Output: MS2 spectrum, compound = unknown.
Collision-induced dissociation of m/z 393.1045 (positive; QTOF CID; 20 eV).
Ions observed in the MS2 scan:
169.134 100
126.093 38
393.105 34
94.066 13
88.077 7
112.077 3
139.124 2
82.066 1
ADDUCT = [M+H]+
FORMULA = C16H21BrN6O
SMILES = CN1CCC2OCCN(Cc3nnnn3-c3ccccc3Br)C2C1
